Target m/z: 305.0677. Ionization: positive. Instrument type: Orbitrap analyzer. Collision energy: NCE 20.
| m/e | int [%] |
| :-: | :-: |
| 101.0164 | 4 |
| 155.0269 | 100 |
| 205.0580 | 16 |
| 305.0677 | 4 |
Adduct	[M+H]+
Formula	C11H11F3N4OS
Fragments	205.0580 C8H8F3N2O+, 155.0269 C6H7N2OS+, 101.0164 C3H5N2S+
Rdbe	7
Smiles	C(CC(=O)Nc1nccs1)n1nc(C(F)(F)F)cc1C
Name	3-[5-methyl-3-(trifluoromethyl)-1H-pyrazol-1-yl]-N-(1,3-thiazol-2-yl)propanamide
